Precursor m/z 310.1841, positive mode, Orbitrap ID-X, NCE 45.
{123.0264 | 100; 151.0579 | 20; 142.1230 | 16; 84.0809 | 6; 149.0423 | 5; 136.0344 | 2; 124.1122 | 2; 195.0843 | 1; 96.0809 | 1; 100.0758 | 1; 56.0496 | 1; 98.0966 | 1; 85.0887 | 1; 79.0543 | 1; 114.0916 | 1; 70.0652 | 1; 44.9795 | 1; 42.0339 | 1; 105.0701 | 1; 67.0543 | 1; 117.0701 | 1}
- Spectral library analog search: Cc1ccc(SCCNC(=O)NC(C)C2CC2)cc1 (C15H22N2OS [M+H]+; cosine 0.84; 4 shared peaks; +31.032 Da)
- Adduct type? [M+H]+
- Possible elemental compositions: C17H27NO2S (+1.9 ppm), C9H23N7O5 (+2.4 ppm), C12H22F3N5O (-2.7 ppm), C12H28ClN5S (+4.6 ppm), C14H26ClF2N3 (-4.9 ppm); 8 CHNOPSFCl formulas within 5 ppm
- Assigned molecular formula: C17H27NO2S
- Report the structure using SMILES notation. Cc1ccc(SCCOCCN2CC(C)OC(C)C2)cc1
